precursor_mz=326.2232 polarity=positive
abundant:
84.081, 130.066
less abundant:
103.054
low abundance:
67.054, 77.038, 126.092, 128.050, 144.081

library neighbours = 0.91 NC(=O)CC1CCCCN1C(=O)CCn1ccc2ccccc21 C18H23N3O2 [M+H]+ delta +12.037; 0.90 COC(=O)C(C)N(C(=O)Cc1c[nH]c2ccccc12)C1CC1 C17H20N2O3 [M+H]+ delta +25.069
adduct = [M+H]+
formula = C20H27N3O
precursor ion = C20H28N3O+
fragments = 130.066 C9H8N+, 126.092 C7H12NO+, 84.081 C5H10N+
smiles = O=C(CCc1c[nH]c2ccccc12)N1CCCC(N2CCCC2)C1
instrument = Bruker timsTOF Pro 2
collision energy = 60 eV
ccs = 167.8
